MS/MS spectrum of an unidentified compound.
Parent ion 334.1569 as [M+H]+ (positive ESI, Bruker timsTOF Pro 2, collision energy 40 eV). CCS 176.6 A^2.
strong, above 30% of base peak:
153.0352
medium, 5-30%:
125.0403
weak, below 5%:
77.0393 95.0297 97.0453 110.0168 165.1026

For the [M+H]+ case the neutral comes to 334.1569 - 1.0073 = 333.1496 Da.
At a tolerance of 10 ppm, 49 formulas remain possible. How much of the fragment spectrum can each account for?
C10H20FN9OS +0.2 ppm, 100%
C14H21F2N3O4 -1.2 ppm, 100%
C17H20FN3O3 +2.3 ppm, 100%
C10H17F2N9O2 +6.9 ppm, 100%
The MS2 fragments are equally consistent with C17H20FN3O3 and with C14H21F2N3O4; C17H20FN3O3 is the formula (+2.3 ppm, RDBE 9).
Given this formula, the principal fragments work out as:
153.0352 C8H6FO2+, loss of C9H15N3O
125.0403 C7H6FO+, loss of C10H15N3O2
95.0297 C6H4F+, loss of C11H17N3O3
Here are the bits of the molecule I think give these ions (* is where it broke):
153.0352 *C(=O)c1ccc(OC)c(F)c1
125.0403 *c1ccc(OC)c(F)c1
95.0297 *c1ccc(*)c(F)c1
Candidate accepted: COc1ccc(C(=O)NC2CCC(Cc3nnc(C)o3)C2)cc1F, C17H20FN3O3.
